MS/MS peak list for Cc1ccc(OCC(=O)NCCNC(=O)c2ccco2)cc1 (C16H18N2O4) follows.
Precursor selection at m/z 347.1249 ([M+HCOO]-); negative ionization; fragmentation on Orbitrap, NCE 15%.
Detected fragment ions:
|M/Z|intensity|assignment|
|:-:|:-:|:-:|
|44.998|100||
|111.008|4||
|125.024|3||
|233.093|6|C12H13N2O3-|
|243.113|7|C14H15N2O2-|
|301.119|70|C16H17N2O4-|
